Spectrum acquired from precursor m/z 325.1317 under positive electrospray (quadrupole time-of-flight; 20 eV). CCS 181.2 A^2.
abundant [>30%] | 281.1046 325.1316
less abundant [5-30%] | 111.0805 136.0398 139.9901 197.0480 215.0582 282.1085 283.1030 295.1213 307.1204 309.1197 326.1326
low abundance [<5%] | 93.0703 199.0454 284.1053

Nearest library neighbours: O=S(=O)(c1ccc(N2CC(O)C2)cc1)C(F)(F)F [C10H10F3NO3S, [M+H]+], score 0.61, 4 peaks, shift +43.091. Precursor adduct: [M+H]+. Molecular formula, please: C16H21ClN2O3. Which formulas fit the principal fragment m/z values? 281.1046 C14H18ClN2O2+, 197.0480 C9H10ClN2O+, 111.0805 C7H11O+. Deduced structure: C12(CCOC(C)C1)CN(C(=O)c1cncc(Cl)c1)CC(C)O2.
